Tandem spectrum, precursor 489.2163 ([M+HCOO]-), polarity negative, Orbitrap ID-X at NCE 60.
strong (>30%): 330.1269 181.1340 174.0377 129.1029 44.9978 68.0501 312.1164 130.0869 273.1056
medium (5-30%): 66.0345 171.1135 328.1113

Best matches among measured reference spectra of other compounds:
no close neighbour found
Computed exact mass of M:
444.2195
Neutral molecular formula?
C23H32N4O3S
Ion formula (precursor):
C24H33N4O5S-
Suggested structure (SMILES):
Cc1ncsc1-c1ccc(C(C)NC(=O)C2CC(O)CN2C(=O)C(N)C(C)(C)C)cc1
Compound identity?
E3 ligase Ligand 1A
